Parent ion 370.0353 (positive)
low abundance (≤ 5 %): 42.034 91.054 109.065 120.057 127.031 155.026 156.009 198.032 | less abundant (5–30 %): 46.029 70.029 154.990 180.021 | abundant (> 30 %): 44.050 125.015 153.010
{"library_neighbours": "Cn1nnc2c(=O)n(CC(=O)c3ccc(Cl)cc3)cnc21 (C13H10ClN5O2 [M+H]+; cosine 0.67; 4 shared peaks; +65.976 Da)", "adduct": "[M+H]+", "candidate_formulas": "C13H15Cl2F2N3OS (-0.2 ppm), C15H13Cl2N3O4 (-0.8 ppm), C12H16ClNO8S (-1.3 ppm); 75 CHNOPSFCl formulas within 5 ppm", "formula": "C15H13Cl2N3O4", "smiles": "NCCOc1ccc(Cl)cc1C(=O)Nc1ccc([N+](=O)[O-])cc1Cl", "instrument": "Orbitrap ID-X", "collision_energy": "NCE 60"}
